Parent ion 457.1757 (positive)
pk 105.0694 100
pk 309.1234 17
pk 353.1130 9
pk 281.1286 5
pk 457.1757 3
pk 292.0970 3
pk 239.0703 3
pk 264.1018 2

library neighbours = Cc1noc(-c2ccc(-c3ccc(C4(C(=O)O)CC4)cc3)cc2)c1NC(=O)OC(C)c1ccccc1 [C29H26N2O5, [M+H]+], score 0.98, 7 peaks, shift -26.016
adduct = [M+H]+
neutral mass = 456.1685
formula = C27H24N2O5
fragments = 353.1130 C19H17N2O5+; 309.1234 C18H17N2O3+; 105.0694 C8H9+
rdbe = 17
class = Biphenyls and derivatives
groups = carboxylic acid; carbamate; benzene ring
smiles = Cc1noc(-c2ccc(-c3ccc(CC(=O)O)cc3)cc2)c1NC(=O)OC(C)c1ccccc1
instrument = Orbitrap ID-X
collision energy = NCE 15%
